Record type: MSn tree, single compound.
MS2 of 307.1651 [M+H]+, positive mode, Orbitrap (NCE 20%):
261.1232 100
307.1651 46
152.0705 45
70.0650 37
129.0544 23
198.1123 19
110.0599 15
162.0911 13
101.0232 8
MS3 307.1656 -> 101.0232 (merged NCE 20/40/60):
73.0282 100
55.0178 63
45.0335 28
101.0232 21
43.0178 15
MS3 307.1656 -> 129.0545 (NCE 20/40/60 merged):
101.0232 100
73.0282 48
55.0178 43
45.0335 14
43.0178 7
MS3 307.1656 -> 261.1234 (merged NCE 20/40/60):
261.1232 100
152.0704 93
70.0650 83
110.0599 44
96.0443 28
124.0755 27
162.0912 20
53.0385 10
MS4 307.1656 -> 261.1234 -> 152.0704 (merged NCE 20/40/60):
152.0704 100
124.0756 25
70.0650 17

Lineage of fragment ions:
C16H23N2O4+ -(C12H18N2O)-> C4H5O3+
C16H23N2O4+ -(C10H14N2O)-> C6H9O3+
C16H23N2O4+ -(C2H6O)-> C14H17N2O3+ -(C6H7NO)-> C8H10NO2+
formula	C16H22N2O4
smiles	O(CC)C(=O)CCC(=O)N1CCC(Oc2ccc(C)cn2)C1
